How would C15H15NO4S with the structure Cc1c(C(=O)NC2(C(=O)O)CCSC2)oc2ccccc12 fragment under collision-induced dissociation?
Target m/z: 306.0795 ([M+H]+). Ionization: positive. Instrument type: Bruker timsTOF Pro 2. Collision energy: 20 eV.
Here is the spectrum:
306.080  11 C15H16NO4S+; 260.074  40 C14H14NO2S+; 159.045  100 C10H7O2+; 102.038  7 C4H8NS+
